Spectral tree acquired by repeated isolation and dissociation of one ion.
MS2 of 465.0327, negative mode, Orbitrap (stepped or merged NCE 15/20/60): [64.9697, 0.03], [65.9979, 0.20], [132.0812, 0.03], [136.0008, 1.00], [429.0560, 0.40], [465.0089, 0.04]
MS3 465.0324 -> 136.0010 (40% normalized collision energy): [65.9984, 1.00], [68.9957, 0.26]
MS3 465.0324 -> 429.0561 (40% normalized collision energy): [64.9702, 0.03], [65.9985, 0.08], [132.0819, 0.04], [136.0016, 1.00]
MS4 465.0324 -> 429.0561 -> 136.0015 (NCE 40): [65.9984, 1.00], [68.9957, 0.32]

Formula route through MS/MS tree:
C18H17ClF3N2O3S2- -(C14H16ClNO2S2)-> C4HF3NO-
C18H17ClF3N2O3S2- -(ClH)-> C18H16F3N2O3S2- -(C14H15NO2S2)-> C4HF3NO-
Adduct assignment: [M+Cl]-
Neutral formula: C18H17F3N2O3S2
Predicted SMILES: O=S(=O)(NCC(C)c1ccccc1)c1cc(-c2cc(C(F)(F)F)on2)sc1C
